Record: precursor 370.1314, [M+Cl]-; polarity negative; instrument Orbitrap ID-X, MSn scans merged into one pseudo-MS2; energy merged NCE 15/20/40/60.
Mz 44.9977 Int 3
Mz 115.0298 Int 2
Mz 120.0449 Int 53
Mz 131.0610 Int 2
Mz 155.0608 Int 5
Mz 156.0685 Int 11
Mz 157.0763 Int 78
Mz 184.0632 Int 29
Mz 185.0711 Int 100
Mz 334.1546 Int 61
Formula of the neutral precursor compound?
C20H21N3O2
Peak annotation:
334.1546 C20H20N3O2-; 185.0711 C11H9N2O-; 157.0763 C10H9N2-; 156.0685 C10H8N2-; 120.0449 C7H6NO-
Substructures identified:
lactam, benzene ring, imidazole
Give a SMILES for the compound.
O(CC)c1ccc(N2CC(c3nc4ccc(C)cc4[nH]3)CC2=O)cc1
